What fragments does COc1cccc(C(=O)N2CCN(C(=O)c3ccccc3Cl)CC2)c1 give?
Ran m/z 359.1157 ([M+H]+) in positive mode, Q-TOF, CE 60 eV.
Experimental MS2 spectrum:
111.0003;100 = C6H4Cl+, 77.0388;96 = C6H5+, 107.0498;83 = C7H7O+, 138.9952;72 = C7H4ClO+, 92.0262;54, 135.0448;31 = C8H7O2+, 75.0231;16 = C6H3+, 79.0544;8 = C6H7+, 74.0153;5 = C6H2+
CCS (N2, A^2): 186.8
